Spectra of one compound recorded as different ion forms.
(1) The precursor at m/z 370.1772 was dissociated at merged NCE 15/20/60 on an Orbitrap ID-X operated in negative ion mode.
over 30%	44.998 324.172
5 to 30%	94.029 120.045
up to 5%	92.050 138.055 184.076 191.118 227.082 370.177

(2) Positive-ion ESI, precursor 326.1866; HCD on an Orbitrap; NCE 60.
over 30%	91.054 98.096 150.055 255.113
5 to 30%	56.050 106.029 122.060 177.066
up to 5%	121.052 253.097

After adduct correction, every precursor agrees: 325.1790 from 370.1772 as [M+HCOO]-; 325.1793 from 326.1866 as [M+H]+.
- Elemental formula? C19H23N3O2
- Annotated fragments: from the [M+H]+ precursor, 255.113 C15H15N2O2+; 150.055 C8H8NO2+; 122.060 C7H8NO+; 98.096 C6H12N+; 91.054 C7H7+
- Tentative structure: O=C(NCc1ccccc1)c1ccc(=O)n(CCN2CCCC2)c1
- Structure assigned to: N-BENZYL-6-OXO-1-[2-(PYRROLIDIN-1-YL)ETHYL]-1,6-DIHYDROPYRIDINE-3-CARBOXAMIDE
